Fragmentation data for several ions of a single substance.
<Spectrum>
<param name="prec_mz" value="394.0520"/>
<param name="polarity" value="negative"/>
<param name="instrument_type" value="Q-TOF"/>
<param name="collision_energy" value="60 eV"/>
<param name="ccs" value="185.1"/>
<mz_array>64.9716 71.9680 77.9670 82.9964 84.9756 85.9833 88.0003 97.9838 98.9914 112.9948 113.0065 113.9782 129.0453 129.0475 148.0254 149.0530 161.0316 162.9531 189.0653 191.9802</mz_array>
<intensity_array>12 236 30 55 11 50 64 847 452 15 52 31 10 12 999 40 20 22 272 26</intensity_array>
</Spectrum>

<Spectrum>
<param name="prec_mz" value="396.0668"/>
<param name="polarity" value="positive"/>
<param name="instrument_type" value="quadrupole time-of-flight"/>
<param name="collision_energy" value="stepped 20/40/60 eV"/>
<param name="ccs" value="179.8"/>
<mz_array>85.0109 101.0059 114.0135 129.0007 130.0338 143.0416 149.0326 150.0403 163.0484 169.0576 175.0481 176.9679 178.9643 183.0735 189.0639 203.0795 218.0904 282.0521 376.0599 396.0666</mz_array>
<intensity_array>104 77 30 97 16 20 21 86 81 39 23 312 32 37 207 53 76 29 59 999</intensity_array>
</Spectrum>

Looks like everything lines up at 395.0593 from 394.0520 as [M-H]-, 395.0595 from 396.0668 as [M+H]+ neutral.
{"formula": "C14H16F3N3O3S2", "fragments": "from the [M-H]- precursor, 189.0653 C8H8F3N2-; 113.0065 C5H5OS-; 98.9914 C4H3OS-; 82.9964 C4H3S-; 77.9670 NO2S-", "smiles": "COc1ccsc1S(=O)(=O)NCC1CCc2nc(C(F)(F)F)cn2C1"}
